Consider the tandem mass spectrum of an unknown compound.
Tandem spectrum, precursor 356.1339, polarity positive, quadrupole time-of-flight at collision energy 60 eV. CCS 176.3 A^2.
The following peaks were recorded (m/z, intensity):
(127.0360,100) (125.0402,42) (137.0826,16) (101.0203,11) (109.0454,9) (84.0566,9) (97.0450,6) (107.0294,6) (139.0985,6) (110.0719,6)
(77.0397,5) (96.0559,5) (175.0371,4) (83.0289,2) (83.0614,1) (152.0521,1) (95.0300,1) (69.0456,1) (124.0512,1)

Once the [M+H]+ adduct is accounted for, M = 356.1339 - 1.0073 = 355.1266 Da.
Mass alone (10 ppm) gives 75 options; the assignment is C15H16F3N5O2, error +2.9 ppm, RDBE 9.
Taking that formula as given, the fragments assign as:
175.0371 C8H6F3O+, loss of C7H11N5O
137.0826 C6H9N4+, loss of C9H8F3NO2
125.0402 C7H6FO+, loss of C8H11F2N5O
107.0294 C7H4F+, loss of C8H13F2N5O2
97.0450 C6H6F+, loss of C9H11F2N5O2
96.0559 C4H6N3+, loss of C11H11F3N2O2
84.0566 C3H6N3+, loss of C12H11F3N2O2
Structure: Cc1nc2n(n1)CCN(C(=O)NCc1c(F)cccc1OC(F)F)C2 (C15H16F3N5O2).
